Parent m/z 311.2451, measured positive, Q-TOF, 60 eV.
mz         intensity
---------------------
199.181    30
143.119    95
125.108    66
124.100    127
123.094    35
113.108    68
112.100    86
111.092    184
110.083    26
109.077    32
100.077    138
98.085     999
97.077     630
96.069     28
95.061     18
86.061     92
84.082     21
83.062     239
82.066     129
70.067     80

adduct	[M+H]+
formula	C16H30N4O2
name	N-(2-cyanoethyl)-2-[4-(2-hydroxy-3,3-dimethylbutyl)piperazin-1-yl]-N-methylacetamide
smiles	CN(CCC#N)C(=O)CN1CCN(CC(O)C(C)(C)C)CC1
